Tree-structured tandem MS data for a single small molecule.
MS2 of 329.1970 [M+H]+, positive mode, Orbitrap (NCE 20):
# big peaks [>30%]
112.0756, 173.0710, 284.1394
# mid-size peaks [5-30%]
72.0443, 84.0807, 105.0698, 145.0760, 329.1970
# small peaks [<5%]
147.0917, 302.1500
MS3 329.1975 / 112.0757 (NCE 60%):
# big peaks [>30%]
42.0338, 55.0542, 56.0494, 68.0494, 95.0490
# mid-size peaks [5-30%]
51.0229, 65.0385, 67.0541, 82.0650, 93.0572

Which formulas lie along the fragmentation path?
C18H25N4O2+, minus C12H15N3O gives C6H10NO+
formula	C18H24N4O2
smiles	Cc1ccccc1Cc1noc(C2CCN(C(=O)N(C)C)CC2)n1
name	N,N-dimethyl-4-{3-[(2-methylphenyl)methyl]-1,2,4-oxadiazol-5-yl}piperidine-1-carboxamide
